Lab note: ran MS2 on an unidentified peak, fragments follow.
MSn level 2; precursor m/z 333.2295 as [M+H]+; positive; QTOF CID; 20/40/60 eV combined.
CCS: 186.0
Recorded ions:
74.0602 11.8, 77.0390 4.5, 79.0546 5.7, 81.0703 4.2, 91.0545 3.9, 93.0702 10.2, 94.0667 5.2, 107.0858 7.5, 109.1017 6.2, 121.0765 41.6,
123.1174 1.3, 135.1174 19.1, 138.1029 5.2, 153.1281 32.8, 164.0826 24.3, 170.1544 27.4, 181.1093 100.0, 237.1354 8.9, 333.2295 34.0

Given [M+H]+, one obtains M = 333.2295 - 1.0073 = 332.2222 Da.
The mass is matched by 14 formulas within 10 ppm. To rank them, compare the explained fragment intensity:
C18H28N4O2 +3.0 ppm, 98%
C11H25FN10O +7.6 ppm, 90%
C13H29ClN8 +5.6 ppm, 53%
Most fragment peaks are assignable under C18H28N4O2, so it is kept (+3.0 ppm, RDBE 7).
My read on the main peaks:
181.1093 C8H13N4O+, loss of C10H16O
170.1544 C10H20NO+, loss of C8H9N3O
164.0826 C8H10N3O+, loss of C10H19NO
153.1281 C10H17O+, loss of C8H12N4O
135.1174 C10H15+, loss of C8H14N4O2
121.0765 C7H9N2+, loss of C11H20N2O2
74.0602 C3H8NO+, loss of C15H21N3O
Putative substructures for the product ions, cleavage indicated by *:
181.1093 *NC(=O)NC1CCc2[nH]ncc2C1
170.1544 *NC1CCOC2(CCCCC2)C1
164.0826 *C(=O)NC1CCc2[nH]ncc2C1
153.1281 *C1CCOC2(CCCCC2)C1
Candidate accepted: O=C(NC1CCc2[nH]ncc2C1)NC1CCOC2(CCCCC2)C1, C18H28N4O2.
